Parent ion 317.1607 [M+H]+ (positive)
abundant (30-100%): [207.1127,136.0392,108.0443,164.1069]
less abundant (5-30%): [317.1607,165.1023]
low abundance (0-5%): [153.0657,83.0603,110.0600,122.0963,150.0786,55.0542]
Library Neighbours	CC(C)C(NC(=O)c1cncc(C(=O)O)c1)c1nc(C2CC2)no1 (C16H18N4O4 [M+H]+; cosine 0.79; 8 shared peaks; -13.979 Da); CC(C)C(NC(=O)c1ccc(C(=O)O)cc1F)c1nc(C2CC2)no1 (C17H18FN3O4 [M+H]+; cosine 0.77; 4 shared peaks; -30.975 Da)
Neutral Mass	316.1535
Candidate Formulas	C16H20N4O3 (-0.4 ppm), C11H21ClN8O (+2.3 ppm), C15H24O7 (+3.9 ppm), C9H17FN10O2 (+4.5 ppm); 19 CHNOPSFCl formulas within 5 ppm
Formula	C16H20N4O3
Precursor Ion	C16H21N4O3+
Smiles	CC(C)C(NC(=O)c1cccc(=O)n1C)c1nc(C2CC2)no1
Instrument	Orbitrap ID-X
Collision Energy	NCE 30%
